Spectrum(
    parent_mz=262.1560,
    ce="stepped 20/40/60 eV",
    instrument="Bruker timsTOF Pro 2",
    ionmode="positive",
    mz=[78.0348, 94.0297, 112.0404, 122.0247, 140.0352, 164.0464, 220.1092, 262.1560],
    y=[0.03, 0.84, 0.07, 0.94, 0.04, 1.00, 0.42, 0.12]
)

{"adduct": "[M+H]+", "neutral_mass": "261.1477", "precursor_ion": "C14H20N3O2+", "fragments": "220.1092 C11H14N3O2+; 164.0464 C7H6N3O2+; 94.0297 C5H4NO+", "formula": "C14H19N3O2", "smiles": "CC(C)Oc1cccnc1-c1nc(C(C)(C)C)no1"}
